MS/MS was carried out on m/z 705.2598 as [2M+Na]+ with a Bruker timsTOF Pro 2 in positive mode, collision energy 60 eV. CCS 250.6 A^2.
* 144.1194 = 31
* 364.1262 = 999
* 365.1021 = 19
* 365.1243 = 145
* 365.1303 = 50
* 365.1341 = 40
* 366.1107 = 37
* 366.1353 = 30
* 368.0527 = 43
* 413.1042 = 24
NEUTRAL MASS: 341.1351
FORMULA: C16H18F3N3O2
SMILES: CC(C)C(NC(=O)c1ccccc1)c1nc(CCC(F)(F)F)no1
NAME: N-[(1S)-2-methyl-1-[3-(3,3,3-trifluoropropyl)-1,2,4-oxadiazol-5-yl]propyl]benzamide
